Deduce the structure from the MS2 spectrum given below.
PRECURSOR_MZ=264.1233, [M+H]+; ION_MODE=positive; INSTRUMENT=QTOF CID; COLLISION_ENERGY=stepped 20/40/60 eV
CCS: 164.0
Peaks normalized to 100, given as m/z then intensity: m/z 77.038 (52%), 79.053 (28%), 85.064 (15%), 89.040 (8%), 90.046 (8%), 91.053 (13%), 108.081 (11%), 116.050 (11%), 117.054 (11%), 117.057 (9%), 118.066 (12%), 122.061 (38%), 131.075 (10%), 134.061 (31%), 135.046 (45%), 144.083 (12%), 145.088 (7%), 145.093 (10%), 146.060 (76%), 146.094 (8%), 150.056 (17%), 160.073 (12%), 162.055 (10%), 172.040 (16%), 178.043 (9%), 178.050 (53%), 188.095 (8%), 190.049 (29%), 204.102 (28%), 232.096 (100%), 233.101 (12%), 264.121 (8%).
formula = C14H17NO4
smiles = N(C(=O)C(OC)C1CC1)c1ccc(C(=O)O)c(C)c1
